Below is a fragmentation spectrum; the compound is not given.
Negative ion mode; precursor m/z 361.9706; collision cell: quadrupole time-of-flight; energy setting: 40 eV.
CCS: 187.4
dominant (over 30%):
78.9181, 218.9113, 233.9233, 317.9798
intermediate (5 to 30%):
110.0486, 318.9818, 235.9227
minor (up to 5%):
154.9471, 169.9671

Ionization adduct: [M-H]-
Exact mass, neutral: 362.9776
Precursor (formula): C12H13BrNO5S-
Which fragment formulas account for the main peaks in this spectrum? 317.9798 C11H13BrNO3S-, 233.9233 C6H5BrNO2S-, 218.9113 C6H4BrO2S-, 78.9181 Br-
Which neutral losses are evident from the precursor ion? CO2 (carbon dioxide) to 317.9798
Suggest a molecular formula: C12H14BrNO5S
Substructures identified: carboxylic acid, methoxy, sulfonamide, benzene ring, pyrrolidine, aryl bromide
Deduced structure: COC1(C(=O)O)CCN(S(=O)(=O)c2cccc(Br)c2)C1
